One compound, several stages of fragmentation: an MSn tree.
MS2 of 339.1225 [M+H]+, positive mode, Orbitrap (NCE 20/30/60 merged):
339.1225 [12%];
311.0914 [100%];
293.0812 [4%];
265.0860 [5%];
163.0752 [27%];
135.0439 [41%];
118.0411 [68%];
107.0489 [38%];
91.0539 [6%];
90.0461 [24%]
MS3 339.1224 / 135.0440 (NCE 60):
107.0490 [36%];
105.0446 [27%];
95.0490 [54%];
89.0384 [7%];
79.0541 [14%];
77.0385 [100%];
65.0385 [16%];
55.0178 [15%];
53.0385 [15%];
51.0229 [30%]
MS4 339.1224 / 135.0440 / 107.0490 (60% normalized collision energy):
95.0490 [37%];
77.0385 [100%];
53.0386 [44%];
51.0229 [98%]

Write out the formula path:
C20H19O5+, minus C12H12O3 gives C8H7O2+, minus CO gives C7H7O+
{"formula": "C20H18O5", "smiles": "CCOC(=O)c1ccc(COc2ccc3c(C)cc(=O)oc3c2)cc1", "name": "ethyl 4-{[(4-methyl-2-oxo-2H-chromen-7-yl)oxy]methyl}benzoate"}
